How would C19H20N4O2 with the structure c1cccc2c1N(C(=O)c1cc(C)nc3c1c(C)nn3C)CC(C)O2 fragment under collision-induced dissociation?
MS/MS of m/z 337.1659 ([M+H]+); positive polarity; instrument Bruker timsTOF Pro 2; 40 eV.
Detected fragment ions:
**tall (30-100%)** 161.095
**medium (5-30%)** 146.072; 160.087; 188.083; 265.146; 295.120; 309.172; 337.167
**short (0-5%)** 118.065; 133.077; 267.124
CCS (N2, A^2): 180.5
